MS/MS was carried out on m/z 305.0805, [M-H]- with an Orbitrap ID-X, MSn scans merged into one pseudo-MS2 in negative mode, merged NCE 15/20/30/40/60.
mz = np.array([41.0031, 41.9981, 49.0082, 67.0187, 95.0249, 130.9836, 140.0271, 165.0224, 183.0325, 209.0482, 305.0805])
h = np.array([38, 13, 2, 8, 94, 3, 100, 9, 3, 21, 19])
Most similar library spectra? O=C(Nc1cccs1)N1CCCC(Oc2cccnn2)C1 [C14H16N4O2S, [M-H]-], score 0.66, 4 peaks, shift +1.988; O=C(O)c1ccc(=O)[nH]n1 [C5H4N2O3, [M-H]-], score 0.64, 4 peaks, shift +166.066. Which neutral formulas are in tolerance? C9H16Cl2N8 (+0.9 ppm), C8H16F2N2O8 (+1.0 ppm), C14H15ClN4O2 (-1.9 ppm), C9H15ClF4N4O (+2.4 ppm), C9H12F2N6O4 (-3.4 ppm); 35 CHNOPSFCl formulas within 5 ppm. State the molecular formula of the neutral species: C14H15ClN4O2. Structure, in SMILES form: Cc1c(Cl)cccc1NC(=O)NCCn1ncccc1=O.
